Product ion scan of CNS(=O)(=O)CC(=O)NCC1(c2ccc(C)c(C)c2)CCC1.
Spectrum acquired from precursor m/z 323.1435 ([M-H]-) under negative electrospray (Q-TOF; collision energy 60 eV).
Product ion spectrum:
92.9893(1000)|78.9871(296)|108.0130(272)|63.9632(251)
